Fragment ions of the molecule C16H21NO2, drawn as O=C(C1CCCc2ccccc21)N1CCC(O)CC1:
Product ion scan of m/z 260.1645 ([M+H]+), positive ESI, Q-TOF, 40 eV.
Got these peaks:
84.0811 (10, C5H10N+), 91.0546 (15, C7H7+), 102.0923 (4, C5H12NO+), 116.0623 (4, C9H8+), 129.0708 (4, C10H9+), 131.0864 (100, C10H11+)
Collision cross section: 159.2
